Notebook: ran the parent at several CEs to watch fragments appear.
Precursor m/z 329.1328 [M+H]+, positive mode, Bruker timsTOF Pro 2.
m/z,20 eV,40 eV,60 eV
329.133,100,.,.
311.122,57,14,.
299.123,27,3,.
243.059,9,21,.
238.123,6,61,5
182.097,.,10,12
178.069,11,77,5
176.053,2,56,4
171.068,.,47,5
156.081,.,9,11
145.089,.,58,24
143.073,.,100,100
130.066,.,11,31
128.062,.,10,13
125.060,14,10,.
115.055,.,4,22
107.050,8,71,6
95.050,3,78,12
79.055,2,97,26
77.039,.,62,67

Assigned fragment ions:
311.122 C18H19N2OS+, 299.123 C17H19N2OS+, 243.059 C13H11N2OS+, 176.053 C10H10NS+, 125.060 C7H9O2+, 107.050 C7H7O+, 95.050 C6H7O+, 79.055 C6H7+
Which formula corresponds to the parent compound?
C18H20N2O2S
In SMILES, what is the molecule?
O=C(Nc1nc2c3c(ccc2s1)CCCC3)C1CC12CCOC2
Q: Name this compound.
N-{6H,7H,8H,9H-naphtho[1,2-d][1,3]thiazol-2-yl}-5-oxaspiro[2.4]heptane-1-carboxamide
